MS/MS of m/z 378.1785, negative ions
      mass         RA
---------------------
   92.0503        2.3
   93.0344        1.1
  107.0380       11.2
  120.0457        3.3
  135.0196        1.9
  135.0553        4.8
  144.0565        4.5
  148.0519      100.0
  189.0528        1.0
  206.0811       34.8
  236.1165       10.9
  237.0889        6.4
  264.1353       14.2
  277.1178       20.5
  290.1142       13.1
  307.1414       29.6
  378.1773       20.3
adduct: [M-H]-
formula: C17H25N5O5
fragments: 307.1414 C14H19N4O4-, 290.1142 C14H16N3O4-, 277.1178 C14H17N2O4-, 264.1353 C13H18N3O3-, 236.1165 C10H14N5O2-, 148.0519 C7H6N3O-, 144.0565 C8H6N3-, 135.0553 C7H7N2O-
rdbe: 8
groups: amide; imide; urea; carbamate
smiles: O=C(Cn1nc2c(cc1=O)CN(C(=O)OC(C)(C)C)CC2)NC(=O)NCC
instrument: Bruker timsTOF Pro 2
collision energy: 20/40/60 eV combined
ccs: 204.4
